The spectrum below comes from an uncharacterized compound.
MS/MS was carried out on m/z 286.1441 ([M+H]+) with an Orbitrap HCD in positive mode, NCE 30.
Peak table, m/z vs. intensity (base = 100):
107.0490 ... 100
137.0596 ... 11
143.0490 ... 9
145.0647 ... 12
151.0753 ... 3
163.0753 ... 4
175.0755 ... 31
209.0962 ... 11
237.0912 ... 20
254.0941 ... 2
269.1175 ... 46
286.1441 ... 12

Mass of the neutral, [M+H]+ basis: 286.1441 - 1.0073 = 285.1368 Da
13 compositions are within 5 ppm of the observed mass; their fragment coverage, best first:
C17H19NO3 +1.2 ppm, 92%
C10H19N7OS -1.2 ppm, 72%
C11H20N5O2P +4.8 ppm, 69%
C10H19N7OS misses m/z 209.0962; C17H19NO3 gets it as C15H13O+.
Fragment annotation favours C17H19NO3, with a +1.2 ppm error and RDBE of 9.
What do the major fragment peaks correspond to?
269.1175 C17H17O3+, loss of ammonia (H3N)
237.0912 C16H13O2+, loss of CH7NO
209.0962 C15H13O+, loss of C2H7NO2
175.0755 C11H11O2+, loss of C6H9NO
145.0647 C10H9O+, loss of C7H11NO2
137.0596 C8H9O2+, loss of C9H11NO
107.0490 C7H7O+, loss of C10H13NO2; hydroxybenzyl
Give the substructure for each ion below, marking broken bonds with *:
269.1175 *CCc1cc(OC)c(O)cc1C(*)Cc1ccc(O)cc1
137.0596 *Cc1cc(OC)c(O)cc1*
107.0490 *Cc1ccc(O)cc1
Structural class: Organoheterocyclic compounds / Isoquinolines and derivatives
Known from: Annona muricata, Stephania excentrica and others
Answer: Coclaurine; C17H19NO3; COc1cc2c(cc1O)C(Cc1ccc(O)cc1)NCC2
